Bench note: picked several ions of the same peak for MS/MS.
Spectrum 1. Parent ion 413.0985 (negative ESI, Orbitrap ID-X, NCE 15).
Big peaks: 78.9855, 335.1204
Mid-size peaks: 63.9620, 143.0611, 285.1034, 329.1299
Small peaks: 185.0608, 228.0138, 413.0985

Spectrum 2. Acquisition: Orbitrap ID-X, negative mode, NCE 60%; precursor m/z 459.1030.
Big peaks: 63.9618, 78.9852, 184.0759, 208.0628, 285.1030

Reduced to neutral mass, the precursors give 414.1058 from 413.0985 as [M-H]-, 414.1048 from 459.1030 as [M+HCOO]-.
1. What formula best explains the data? C21H19FN2O4S
2. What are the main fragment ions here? from the [M+HCOO]- precursor, 285.1030 C19H13N2O-; 184.0759 C12H10NO-; 63.9618 O2S-
3. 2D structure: CS(=O)(=O)N(CC(=O)Nc1ccc(Oc2ccccc2)cc1)c1ccccc1F
4. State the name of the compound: 2-[2-fluoro(methylsulfonyl)anilino]-N-(4-phenoxyphenyl)acetamide
